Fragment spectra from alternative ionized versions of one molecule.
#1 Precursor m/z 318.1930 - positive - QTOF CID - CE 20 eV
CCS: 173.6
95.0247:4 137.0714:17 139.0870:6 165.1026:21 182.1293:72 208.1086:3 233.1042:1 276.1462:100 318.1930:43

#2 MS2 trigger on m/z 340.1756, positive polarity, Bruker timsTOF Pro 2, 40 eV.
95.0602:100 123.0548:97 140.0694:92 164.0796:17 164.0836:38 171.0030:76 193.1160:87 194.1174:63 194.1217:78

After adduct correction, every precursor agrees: 317.1857 from 318.1930 as [M+H]+; 317.1864 from 340.1756 as [M+Na]+.
1. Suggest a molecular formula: C16H23N5O2
2. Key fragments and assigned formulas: from the [M+Na]+ precursor, 164.0836 C8H10N3O+; 164.0796 C6H11N3NaO+; 123.0548 C6H7N2O+; 95.0602 C5H7N2+
3. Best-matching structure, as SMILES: Cc1nnc(C2CCCN(C(=O)c3ccnn3C(C)C)C2C)o1
